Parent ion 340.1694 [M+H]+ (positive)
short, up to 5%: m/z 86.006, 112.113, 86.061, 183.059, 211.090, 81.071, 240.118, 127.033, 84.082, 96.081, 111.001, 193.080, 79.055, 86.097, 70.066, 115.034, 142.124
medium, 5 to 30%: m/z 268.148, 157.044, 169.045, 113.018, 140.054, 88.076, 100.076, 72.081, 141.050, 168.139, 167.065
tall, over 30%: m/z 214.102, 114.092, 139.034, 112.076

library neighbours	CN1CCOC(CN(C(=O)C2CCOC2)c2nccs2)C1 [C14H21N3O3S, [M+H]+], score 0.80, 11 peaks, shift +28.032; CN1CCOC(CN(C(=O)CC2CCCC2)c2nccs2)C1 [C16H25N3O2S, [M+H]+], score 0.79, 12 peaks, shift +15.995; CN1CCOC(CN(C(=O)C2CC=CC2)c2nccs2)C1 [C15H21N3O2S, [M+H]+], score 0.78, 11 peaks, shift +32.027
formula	C16H25N3O3S
fragments	214.102 C9H16N3OS+; 139.034 C6H7N2S+; 114.092 C6H12NO+
smiles	CC(OCC1CC1)C(=O)N(CC1CN(C)CCO1)c1nccs1
instrument	Bruker timsTOF Pro 2
collision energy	40 eV
ccs	174.8
